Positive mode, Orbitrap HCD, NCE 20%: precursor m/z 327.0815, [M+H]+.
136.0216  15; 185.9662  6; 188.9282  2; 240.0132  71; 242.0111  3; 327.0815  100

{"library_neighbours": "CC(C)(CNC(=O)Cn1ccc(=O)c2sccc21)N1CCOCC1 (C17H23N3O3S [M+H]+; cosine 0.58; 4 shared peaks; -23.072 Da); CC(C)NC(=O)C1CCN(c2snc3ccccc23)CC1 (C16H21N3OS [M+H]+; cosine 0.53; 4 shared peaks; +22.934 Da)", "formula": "C13H19BrN4O", "smiles": "C1CN(C2CCN(c3ncc(Br)cn3)CC2)CC1O"}
